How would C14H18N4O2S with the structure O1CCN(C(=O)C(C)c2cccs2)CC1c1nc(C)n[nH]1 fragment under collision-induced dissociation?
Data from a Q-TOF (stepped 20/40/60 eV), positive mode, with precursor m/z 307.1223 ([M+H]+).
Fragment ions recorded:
77.0394:8 98.0720:9[C4H8N3+] 111.0271:100[C6H7S+] 126.0668:10[C5H8N3O+] 139.0219:17[C7H7OS+] 169.1091:67[C7H13N4O+] 182.0640:8[C9H12NOS+] 224.0744:6[C11H14NO2S+] 234.0712:2 236.0858:7 289.1127:9[C14H17N4OS+] 307.1230:89[C14H19N4O2S+]
